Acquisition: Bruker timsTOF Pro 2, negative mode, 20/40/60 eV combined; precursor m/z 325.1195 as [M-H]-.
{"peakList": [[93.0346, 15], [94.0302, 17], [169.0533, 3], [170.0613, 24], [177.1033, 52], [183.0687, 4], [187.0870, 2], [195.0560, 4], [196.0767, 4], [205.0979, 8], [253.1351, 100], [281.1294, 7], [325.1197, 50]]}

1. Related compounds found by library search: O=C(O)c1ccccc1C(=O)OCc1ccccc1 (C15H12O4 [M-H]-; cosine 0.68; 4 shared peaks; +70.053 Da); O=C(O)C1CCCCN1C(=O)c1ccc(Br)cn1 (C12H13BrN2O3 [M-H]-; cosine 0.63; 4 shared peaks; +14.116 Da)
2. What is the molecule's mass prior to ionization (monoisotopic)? 326.1267
3. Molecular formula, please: C18H18N2O4
4. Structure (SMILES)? O=C(O)C1CCCCN1C(=O)c1cc(Oc2ccccc2)ccn1
